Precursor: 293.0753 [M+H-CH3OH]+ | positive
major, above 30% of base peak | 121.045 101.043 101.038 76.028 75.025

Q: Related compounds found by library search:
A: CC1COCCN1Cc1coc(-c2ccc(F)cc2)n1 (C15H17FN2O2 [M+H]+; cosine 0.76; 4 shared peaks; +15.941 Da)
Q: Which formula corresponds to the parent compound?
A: C15H17FN2O3S
Q: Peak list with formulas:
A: 121.045 C8H6F+, 101.038 C8H5+
Q: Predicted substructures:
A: amide, alcohol, methoxy, benzene ring, thiazole, aryl fluoride
Q: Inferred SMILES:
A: COC(C)(C(=O)Nc1nc(CCO)cs1)c1ccccc1F
Q: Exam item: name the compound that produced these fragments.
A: 2-(2-fluorophenyl)-N-[4-(2-hydroxyethyl)-1,3-thiazol-2-yl]-2-methoxypropanamide
Q: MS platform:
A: Bruker timsTOF Pro 2
Q: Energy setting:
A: 60 eV
Q: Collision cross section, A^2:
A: 161.8
